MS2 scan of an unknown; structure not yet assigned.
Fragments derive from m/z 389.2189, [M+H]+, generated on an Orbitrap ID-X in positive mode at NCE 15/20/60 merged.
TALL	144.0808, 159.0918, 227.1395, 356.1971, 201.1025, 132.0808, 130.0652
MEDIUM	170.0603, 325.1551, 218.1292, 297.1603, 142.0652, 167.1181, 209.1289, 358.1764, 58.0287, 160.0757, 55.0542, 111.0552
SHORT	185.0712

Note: [M+H]+ assumed; M = 389.2189 - 1.0073 = 388.2116 Da.
5 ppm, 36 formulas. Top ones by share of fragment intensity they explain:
C13H28N10O2S -0.3 ppm, 85%
C20H28N4O4 +1.5 ppm, 96%
C18H30F2N4OS +2.0 ppm, 80%
C14H29N8O3P +4.1 ppm, 72%
Top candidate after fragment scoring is C20H28N4O4 at +1.5 ppm with RDBE 9.
Proposed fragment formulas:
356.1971 C20H26N3O3+, loss of H3NO
325.1551 C19H21N2O3+, loss of CH8N2O
227.1395 C11H19N2O3+, loss of C9H10N2O
201.1025 C12H13N2O+, loss of C8H16N2O3
170.0603 C11H8NO+, loss of C9H21N3O3
159.0918 C10H11N2+, loss of C10H18N2O4; tryptophan immonium
144.0808 C10H10N+, loss of C10H19N3O4
132.0808 C9H10N+, loss of C11H19N3O4
130.0652 C9H8N+, loss of C11H21N3O4; indolylmethyl (quinolinium)
Each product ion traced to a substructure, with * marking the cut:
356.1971 *C(=O)CC(CC(C)C)C(=O)NC(Cc1c[nH]c2ccccc12)C(=O)NC
325.1551 *C(=O)CC(CC(C)C)C(=O)NC(Cc1c[nH]c2ccccc12)C(*)=O
227.1395 *C(=O)CC(CC(C)C)C(=O)NC(*)C(=O)NC
201.1025 *C(Cc1c[nH]c2ccccc12)C(=O)NC
What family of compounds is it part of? Organic acids and derivatives > Carboxylic acids and derivatives > Amino acids, peptides, and analogues
Which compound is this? Ilomastat, C20H28N4O4, SMILES CC(C)CC(CC(=O)NO)C(=O)NC(Cc1c[nH]c2ccccc12)C(=O)NC.
